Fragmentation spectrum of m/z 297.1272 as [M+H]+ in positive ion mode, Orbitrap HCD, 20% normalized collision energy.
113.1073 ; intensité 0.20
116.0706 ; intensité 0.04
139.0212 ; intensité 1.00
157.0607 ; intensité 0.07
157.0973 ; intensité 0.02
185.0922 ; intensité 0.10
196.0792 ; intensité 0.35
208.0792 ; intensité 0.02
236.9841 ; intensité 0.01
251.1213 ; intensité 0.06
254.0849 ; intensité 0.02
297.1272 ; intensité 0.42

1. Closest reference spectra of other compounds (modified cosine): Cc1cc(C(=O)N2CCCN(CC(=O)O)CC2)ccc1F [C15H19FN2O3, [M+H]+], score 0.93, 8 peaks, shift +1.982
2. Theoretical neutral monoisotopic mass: 296.1195
3. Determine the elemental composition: C14H20N2O3S
4. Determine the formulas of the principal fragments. 196.0792 C10H14NOS+, 139.0212 C7H7OS+, 113.1073 C6H13N2+
5. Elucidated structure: CCc1ccc(C(=O)N2CCCN(CC(=O)O)CC2)s1
